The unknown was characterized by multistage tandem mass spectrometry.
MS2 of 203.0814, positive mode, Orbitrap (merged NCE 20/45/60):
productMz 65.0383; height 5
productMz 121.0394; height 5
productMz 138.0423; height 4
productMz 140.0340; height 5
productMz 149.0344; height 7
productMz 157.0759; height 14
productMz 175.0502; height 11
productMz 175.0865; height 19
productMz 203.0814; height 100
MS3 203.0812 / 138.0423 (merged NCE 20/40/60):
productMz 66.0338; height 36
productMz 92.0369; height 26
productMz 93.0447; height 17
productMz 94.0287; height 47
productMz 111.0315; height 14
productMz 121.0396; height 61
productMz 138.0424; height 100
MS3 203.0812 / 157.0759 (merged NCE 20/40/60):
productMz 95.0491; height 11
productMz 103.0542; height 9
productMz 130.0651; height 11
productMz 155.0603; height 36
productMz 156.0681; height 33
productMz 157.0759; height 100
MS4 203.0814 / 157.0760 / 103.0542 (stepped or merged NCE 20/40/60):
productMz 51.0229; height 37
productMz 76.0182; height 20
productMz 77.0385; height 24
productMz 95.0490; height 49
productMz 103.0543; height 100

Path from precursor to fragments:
C11H11N2O2+, minus CH2O2 gives C10H9N2+, minus C2H2N2 gives C8H7+
Q: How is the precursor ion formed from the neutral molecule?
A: [M+H]+
Q: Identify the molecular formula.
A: C11H10N2O2
Q: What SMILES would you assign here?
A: c1c(C(=O)O)ccc2nc(C3CC3)cn12
